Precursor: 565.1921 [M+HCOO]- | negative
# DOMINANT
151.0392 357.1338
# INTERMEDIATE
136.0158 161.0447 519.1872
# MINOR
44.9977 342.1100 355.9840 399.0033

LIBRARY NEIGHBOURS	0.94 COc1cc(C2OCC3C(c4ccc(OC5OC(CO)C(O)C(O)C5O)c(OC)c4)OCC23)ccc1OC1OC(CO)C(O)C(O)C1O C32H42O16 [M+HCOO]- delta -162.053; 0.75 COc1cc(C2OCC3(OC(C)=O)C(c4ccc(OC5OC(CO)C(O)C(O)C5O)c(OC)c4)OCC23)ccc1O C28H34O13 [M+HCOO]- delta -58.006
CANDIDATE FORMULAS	C26H32O11 (-1.1 ppm), C26H36Cl2F2O4 (-3.8 ppm), C18H30FN8O7P (-3.9 ppm); 208 CHNOPSFCl formulas within 5 ppm
FORMULA	C26H32O11
NEUTRAL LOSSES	CH2O2 (formic acid from the adduct) to 519.1872
CLASS	Lignan glycosides
SMILES	COc1cc(C2OCC3C(c4ccc(OC5OC(CO)C(O)C(O)C5O)c(OC)c4)OCC23)ccc1O
NAME	Epipinoresinol-4'-O-|A-D-glucoside
REPORTED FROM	Cistanche tubulosa, Cistanche phelypaea, Balanophora japonica, Valeriana officinalis and 12 more
INSTRUMENT	Orbitrap ID-X
COLLISION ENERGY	stepped or merged NCE 15/20/60
